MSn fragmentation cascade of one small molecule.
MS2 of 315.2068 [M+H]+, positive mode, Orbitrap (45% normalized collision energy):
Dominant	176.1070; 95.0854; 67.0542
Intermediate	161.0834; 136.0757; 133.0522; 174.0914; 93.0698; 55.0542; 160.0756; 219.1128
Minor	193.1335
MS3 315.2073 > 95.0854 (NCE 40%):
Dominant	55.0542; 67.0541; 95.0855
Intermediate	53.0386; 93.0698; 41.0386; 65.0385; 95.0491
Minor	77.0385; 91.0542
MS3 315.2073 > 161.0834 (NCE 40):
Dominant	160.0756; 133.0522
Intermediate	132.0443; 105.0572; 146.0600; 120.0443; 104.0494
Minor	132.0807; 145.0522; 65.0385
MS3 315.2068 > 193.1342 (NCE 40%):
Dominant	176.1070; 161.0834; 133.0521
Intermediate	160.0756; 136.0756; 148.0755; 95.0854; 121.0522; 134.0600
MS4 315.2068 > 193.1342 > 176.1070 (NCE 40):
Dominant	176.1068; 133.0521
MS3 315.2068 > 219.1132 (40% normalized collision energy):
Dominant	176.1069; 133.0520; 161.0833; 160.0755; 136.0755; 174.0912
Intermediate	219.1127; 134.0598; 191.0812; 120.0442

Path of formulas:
C19H27N2O2+ -(C12H16N2O2)-> C7H11+
C19H27N2O2+ -(C9H16NO)-> C10H11NO+
C19H27N2O2+ -(C8H10O)-> C11H17N2O+ -(H3N)-> C11H14NO+
C19H27N2O2+ -(C7H12)-> C12H15N2O2+
{"formula": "C19H26N2O2", "smiles": "COc1ccccc1N1CCC(NC(=O)C(C2CC2)C2CC2)C1"}
